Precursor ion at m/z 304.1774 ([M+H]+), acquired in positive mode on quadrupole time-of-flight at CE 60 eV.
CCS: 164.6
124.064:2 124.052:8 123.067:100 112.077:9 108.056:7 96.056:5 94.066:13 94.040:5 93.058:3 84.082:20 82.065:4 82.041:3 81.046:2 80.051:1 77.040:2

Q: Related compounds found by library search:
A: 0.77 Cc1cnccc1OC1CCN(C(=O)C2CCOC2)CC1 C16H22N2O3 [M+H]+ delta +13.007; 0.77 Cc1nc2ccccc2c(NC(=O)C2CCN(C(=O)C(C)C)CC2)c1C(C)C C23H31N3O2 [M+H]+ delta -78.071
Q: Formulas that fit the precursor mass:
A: C12H22FN5O3 (-1.8 ppm), C15H21N5O2 (+2.0 ppm), C15H29NOS2 (+3.5 ppm), C12H25N5O2S (-9.1 ppm); 14 CHNOPSFCl formulas within 10 ppm
Q: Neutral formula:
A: C15H21N5O2
Q: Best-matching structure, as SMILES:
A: CC(C)C(=O)N1CCC(c2nc(-c3nccn3C)no2)CC1
